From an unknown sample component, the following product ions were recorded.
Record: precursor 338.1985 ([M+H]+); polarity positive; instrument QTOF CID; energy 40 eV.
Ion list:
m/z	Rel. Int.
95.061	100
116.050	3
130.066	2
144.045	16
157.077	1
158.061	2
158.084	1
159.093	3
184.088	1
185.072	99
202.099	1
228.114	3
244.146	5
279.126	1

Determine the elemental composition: C19H23N5O
Assigned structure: Cc1nn(-c2ccccc2)cc1C(=O)N(Cc1cnn(C)c1)C(C)C
